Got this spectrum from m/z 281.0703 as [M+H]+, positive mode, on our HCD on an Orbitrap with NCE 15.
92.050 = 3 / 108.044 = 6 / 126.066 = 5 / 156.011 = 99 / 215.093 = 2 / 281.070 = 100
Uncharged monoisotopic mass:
280.0630
Formula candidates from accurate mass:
C11H12N4O3S (0.0 ppm), C11H18ClO4P (-0.4 ppm), C9H14F2N4S2 (+0.8 ppm), C10H16O7S (+4.8 ppm); 23 CHNOPSFCl formulas within 5 ppm
What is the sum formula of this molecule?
C11H12N4O3S
Annotate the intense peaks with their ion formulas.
156.011 C6H6NO2S+, 126.066 C5H8N3O+, 92.050 C6H6N+
Sum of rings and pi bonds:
8
What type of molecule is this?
Benzene and substituted derivatives / Benzenesulfonamides
What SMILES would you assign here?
c1(OC)nccnc1NS(=O)(=O)c1ccc(N)cc1
Name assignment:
Sulfalene
